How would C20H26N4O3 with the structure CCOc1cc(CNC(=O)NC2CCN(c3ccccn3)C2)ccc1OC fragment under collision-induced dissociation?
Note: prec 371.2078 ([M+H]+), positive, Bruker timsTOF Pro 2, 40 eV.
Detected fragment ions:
S (above 30% of base peak): m/z 165.092, 137.060, 147.092, 190.098
M (5-30%): m/z 164.119, 122.037
W (below 5%): m/z 119.061, 145.077, 132.069
